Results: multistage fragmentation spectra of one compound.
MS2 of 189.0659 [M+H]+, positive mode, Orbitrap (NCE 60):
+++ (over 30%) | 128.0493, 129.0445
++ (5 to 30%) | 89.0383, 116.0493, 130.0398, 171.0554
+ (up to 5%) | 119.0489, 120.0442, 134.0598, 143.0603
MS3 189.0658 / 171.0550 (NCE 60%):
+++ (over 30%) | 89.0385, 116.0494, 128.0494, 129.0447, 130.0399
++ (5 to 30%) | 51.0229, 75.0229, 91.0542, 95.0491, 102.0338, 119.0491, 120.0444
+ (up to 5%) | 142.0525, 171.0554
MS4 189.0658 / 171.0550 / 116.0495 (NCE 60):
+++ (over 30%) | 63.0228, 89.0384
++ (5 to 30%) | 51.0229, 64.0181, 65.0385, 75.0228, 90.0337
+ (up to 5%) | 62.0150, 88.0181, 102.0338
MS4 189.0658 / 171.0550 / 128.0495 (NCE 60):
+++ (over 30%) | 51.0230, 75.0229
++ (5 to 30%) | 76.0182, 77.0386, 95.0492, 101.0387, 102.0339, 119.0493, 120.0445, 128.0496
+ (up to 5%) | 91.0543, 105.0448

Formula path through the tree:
C10H9N2O2+, minus H2O gives C10H7N2O+, minus C2HNO gives C8H6N+
C10H9N2O2+, minus H2O gives C10H7N2O+, minus CHNO gives C9H6N+
Which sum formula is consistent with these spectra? C10H8N2O2
Structure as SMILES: c1cccc2ncc(C(=O)O)c(N)c12
